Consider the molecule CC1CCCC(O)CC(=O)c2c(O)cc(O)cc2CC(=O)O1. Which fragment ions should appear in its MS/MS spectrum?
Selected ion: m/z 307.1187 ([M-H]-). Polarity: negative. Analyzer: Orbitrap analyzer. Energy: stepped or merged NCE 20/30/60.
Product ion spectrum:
s (above 30% of base peak): [307.1170, 191.0344, 263.1275, 265.1067, 289.1066, 123.0449, 149.0241, 81.0342]
m (5-30%): [147.0449, 105.0342, 215.0343, 122.0371, 41.0030, 103.0550, 190.0265, 93.0342]
